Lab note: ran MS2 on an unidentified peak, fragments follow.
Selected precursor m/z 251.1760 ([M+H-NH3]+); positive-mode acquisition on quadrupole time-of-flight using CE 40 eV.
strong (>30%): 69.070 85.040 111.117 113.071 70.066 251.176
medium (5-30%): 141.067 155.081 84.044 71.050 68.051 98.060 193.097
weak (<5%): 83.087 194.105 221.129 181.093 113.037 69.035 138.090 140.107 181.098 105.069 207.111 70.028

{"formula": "C14H25N3O2", "smiles": "CC1(C(=O)NC2CCN(C(N)=O)C2)CCCCCC1"}
